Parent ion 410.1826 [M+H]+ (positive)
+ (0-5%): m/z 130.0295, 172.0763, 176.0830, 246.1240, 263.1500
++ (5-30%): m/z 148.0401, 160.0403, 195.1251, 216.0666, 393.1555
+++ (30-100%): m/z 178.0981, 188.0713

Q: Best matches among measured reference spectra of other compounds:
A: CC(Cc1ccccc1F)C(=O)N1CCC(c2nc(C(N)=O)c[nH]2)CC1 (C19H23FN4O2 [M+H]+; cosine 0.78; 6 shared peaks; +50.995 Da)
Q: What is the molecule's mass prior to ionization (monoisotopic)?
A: 409.1750
Q: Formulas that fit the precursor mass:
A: C21H23N5O4 (+0.8 ppm), C16H29ClFN5O2S (+9.5 ppm), C13H30F3N5O2S2 (-9.7 ppm); 108 CHNOPSFCl formulas within 10 ppm
Q: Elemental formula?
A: C21H23N5O4
Q: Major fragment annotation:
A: 393.1555 C21H21N4O4+, 246.1240 C13H16N3O2+, 216.0666 C12H10NO3+, 195.1251 C9H15N4O+, 188.0713 C11H10NO2+, 178.0981 C9H12N3O+, 160.0403 C9H6NO2+, 148.0401 C8H6NO2+
Q: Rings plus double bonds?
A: 13
Q: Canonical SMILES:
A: C1CC(c2cc(C(N)=O)[nH]n2)CN(C(=O)CCCN2C(=O)c3ccccc3C2=O)C1
Q: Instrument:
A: Bruker timsTOF Pro 2
Q: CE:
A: 40 eV
Q: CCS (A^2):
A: 193.4
